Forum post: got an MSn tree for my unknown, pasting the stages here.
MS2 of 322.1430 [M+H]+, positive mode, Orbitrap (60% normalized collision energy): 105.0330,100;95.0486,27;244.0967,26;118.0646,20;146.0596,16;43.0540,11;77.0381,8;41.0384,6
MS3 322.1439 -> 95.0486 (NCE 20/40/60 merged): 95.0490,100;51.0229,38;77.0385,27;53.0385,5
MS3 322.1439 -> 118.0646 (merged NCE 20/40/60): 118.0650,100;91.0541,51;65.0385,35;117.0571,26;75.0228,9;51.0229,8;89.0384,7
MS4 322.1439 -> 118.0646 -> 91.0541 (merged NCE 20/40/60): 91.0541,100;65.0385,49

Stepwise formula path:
C20H20NO3+ -(C12H12O3)-> C8H8N+ -(CHN)-> C7H7+
1. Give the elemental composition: C20H19NO3
2. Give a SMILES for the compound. Cc1c(C(=O)c2ccccc2)oc2cc(NC(=O)C(C)C)ccc12
